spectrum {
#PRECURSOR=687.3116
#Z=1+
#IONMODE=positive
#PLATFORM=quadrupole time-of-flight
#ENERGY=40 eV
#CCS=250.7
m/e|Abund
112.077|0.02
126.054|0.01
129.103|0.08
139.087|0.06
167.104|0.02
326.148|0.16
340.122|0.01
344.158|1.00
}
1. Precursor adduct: [2M+H]+
2. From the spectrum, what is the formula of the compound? C16H20F3N3O2
3. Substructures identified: amide; lactam; secondary amine; benzene ring; trifluoromethyl
4. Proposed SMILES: CN1CC(NC(=O)CNC(c2ccccc2)C(F)(F)F)CCC1=O
